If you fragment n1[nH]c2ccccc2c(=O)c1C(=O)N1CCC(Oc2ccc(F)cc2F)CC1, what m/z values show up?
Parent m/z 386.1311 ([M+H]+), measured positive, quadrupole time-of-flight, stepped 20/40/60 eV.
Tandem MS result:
m/z=386.1325, I=100 <C20H18F2N3O3+> | m/z=145.0409, I=56 | m/z=173.0358, I=40 | m/z=256.1092, I=13 | m/z=90.0347, I=11 | m/z=117.0458, I=10 | m/z=214.1049, I=7 <C11H14F2NO+> | m/z=202.0621, I=6 | m/z=84.0817, I=5 <C5H10N+> | m/z=89.0396, I=3 | m/z=191.0462, I=3
Collision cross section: 188.9
